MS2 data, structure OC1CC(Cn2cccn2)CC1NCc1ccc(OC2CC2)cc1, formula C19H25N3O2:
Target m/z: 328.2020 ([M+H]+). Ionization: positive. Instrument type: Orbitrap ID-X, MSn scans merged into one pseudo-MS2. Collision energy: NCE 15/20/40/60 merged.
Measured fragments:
41.0386=29
91.0541=17
107.0490=7
115.0542=8
119.0855=13
128.0620=8
147.0802=100
328.2021=8
